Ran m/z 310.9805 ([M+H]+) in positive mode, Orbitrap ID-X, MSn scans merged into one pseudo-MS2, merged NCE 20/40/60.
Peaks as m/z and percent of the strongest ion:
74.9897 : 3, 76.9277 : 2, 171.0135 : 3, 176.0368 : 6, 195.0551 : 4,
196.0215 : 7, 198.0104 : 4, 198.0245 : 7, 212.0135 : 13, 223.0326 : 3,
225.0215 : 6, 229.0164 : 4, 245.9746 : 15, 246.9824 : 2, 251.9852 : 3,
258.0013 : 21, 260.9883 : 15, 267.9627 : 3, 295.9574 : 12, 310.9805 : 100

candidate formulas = C14H5F3OS2 (-0.5 ppm), C13H8Cl2N2OS (-0.7 ppm), C7H5F2N4O4PS (-1.6 ppm), C9H9ClFN2O3PS (-3.8 ppm); 34 CHNOPSFCl formulas within 5 ppm
formula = C13H8Cl2N2OS
precursor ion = C13H9Cl2N2OS+
fragments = 295.9574 C12H6Cl2N2OS+; 260.9883 C12H6ClN2OS+; 258.0013 C13H7ClN2S+; 245.9746 C12H4Cl2N2+; 229.0164 C12H6ClN2O+; 223.0326 C13H7N2S+; 212.0135 C12H5ClN2+; 195.0551 C12H7N2O+
smiles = c1(=O)[nH]c(-c2ccc(Cl)cc2Cl)cc(SC)c1C#N
